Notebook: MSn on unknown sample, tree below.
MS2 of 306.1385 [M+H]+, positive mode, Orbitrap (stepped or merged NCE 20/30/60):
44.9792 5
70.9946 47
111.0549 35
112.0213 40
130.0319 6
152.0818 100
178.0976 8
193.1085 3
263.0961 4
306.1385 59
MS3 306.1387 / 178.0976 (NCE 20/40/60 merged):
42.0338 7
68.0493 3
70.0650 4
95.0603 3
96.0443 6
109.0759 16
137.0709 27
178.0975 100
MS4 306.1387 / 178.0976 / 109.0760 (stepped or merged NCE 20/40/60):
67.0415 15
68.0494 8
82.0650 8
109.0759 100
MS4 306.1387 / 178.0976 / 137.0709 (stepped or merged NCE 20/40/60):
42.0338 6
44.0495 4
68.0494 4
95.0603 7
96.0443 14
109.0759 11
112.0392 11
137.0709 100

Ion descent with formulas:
C14H20N5OS+, minus C5H8N2S gives C9H12N3O+, minus C2H3N gives C7H9N2O+
{"formula": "C14H19N5OS", "smiles": "COc1cc(N2CCN(Cc3csc(C)n3)CC2)ncn1"}
